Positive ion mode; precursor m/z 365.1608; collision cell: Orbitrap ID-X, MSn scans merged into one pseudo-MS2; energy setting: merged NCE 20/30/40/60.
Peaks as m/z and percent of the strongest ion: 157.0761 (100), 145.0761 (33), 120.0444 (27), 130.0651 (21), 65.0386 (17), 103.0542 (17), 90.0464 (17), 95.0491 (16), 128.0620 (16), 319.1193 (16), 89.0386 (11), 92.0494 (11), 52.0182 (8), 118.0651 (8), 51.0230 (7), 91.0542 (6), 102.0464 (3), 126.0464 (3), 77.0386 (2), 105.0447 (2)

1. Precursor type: [M+H]+
2. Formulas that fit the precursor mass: C20H20N4O3 (0.0 ppm), C14H25ClF4N2O2 (-1.5 ppm), C8H20F4N10S (+1.6 ppm); 40 CHNOPSFCl formulas within 5 ppm
3. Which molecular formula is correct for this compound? C20H20N4O3
4. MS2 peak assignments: 319.1193 C18H15N4O2+, 157.0761 C10H9N2+, 145.0761 C9H9N2+, 120.0444 C7H6NO+, 103.0542 C8H7+, 95.0491 C6H7O+, 90.0464 C7H6+, 89.0386 C7H5+
5. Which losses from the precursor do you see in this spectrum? C2H6O (ethanol) to 319.1193
6. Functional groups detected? ester; urea; benzene ring; pyrazole
7. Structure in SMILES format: CCOC(=O)c1ccc(NC(=O)NCc2ccc(-n3cccn3)cc2)cc1
